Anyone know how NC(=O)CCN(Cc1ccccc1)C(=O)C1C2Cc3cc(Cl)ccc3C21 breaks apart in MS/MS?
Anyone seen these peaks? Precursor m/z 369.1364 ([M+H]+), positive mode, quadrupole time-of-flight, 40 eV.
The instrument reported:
84.0459	88
91.0544	999
110.0492	86
120.0819	597
127.0534	402
128.0631	86
156.0564	301
162.0936	74
163.0313	965
179.1182	176
191.0264	900
CCS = 257.9
